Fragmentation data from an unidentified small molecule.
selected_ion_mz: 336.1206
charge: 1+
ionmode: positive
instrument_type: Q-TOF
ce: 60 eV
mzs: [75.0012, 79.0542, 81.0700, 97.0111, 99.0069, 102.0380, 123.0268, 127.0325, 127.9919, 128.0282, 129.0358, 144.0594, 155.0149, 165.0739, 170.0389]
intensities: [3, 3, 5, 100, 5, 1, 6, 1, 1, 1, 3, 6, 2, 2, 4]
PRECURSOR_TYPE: [M+H]+
MolecularFormula: C16H21N3OS2
Deduced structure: CC(C)c1nnc(NC(=O)C2(c3cccs3)CCCCC2)s1
